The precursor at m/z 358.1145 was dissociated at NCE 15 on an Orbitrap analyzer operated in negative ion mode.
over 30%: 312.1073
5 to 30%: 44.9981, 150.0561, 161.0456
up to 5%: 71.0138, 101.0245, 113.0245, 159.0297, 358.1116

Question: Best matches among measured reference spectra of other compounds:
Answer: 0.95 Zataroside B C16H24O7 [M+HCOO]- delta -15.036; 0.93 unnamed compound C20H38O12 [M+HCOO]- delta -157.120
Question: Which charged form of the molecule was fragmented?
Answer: [M+HCOO]-
Question: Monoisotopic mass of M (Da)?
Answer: 313.1162
Question: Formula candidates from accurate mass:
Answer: C14H19NO7 (+0.5 ppm), C11H19F3N3O2P (-1.3 ppm), C11H20FNO8 (-3.2 ppm), C7H16F5N5O3 (-3.3 ppm), C15H20FNO3S (+4.8 ppm); 19 CHNOPSFCl formulas within 5 ppm
Question: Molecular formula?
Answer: C14H19NO7
Question: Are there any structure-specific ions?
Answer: 113.0245 = hexuronic-acid or hexose ring fragment
Question: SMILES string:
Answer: NC(=O)C(OC1OC(CO)C(O)C(O)C1O)c1ccccc1
